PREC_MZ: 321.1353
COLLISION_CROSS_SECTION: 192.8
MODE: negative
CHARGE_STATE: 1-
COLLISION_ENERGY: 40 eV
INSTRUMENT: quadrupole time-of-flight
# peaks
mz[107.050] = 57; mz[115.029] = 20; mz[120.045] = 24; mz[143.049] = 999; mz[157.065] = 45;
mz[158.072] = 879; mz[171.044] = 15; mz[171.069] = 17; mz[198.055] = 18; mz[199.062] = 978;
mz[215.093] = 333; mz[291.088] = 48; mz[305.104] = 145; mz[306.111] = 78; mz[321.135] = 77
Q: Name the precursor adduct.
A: [M-H]-
Q: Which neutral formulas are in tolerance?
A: C18H18N4O2 (-1.2 ppm), C11H23N4O5P (+6.1 ppm), C8H21F3N6O2S (+8.4 ppm); 38 CHNOPSFCl formulas within 10 ppm
Q: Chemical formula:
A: C18H18N4O2
Q: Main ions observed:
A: 305.104 C17H13N4O2-; 215.093 C11H11N4O-; 199.062 C10H7N4O-
Q: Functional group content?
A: amide; methoxy; benzene ring
Q: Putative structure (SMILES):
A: COc1cccc(CN(C)C(=O)c2ccc(-c3ncn[nH]3)cc2)c1
